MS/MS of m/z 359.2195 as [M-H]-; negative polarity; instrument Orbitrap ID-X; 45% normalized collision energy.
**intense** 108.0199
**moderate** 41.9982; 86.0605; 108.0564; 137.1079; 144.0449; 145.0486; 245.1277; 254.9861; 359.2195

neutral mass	360.2274
precursor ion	C18H27N6O2-
formula	C18H28N6O2
smiles	Cn1cc(C(=O)Nc2cnn(CCN3CCOCC3)c2)c(C(C)(C)C)n1
